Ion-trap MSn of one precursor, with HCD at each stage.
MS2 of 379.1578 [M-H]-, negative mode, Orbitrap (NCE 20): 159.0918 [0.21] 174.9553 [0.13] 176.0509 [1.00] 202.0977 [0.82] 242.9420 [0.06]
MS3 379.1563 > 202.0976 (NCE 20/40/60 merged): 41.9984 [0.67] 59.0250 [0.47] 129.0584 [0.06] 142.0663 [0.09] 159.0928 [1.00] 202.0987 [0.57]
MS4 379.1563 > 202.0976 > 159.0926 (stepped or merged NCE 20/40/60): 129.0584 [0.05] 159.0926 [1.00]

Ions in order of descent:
C21H20FN4O2- -(C10H8FNO)-> C11H12N3O- -(CHNO)-> C10H11N2-
- Formula: C21H21FN4O2
- Structure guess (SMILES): O=C(NCCc1c[nH]c2ccccc12)NC1CC(=O)N(c2ccc(F)cc2)C1
